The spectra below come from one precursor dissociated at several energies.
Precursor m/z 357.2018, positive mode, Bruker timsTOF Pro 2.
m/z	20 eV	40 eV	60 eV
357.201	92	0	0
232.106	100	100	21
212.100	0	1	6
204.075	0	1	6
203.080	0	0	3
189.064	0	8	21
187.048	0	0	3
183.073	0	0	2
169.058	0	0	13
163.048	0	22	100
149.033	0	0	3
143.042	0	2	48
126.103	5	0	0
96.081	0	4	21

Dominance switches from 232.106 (C10H13F3N3+) to 163.048 (C6H6F3N2+) across the collision energy range.
Q: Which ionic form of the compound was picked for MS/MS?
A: [M+H]+
Q: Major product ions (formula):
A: 232.106 C10H13F3N3+, 189.064 C8H8F3N2+, 169.058 C8H7F2N2+, 163.048 C6H6F3N2+, 143.042 C6H5F2N2+, 96.081 C6H10N+
Q: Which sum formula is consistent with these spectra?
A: C16H23F3N6
Q: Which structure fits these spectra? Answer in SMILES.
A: CC(C)Cn1ncnc1CN1CCCC(c2ncc(C(F)(F)F)[nH]2)C1
